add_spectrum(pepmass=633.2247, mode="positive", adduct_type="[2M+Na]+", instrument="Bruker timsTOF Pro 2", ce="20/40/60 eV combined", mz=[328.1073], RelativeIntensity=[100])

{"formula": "C15H16FN3O3", "fragments": "328.1073 C15H16FN3NaO3+"}
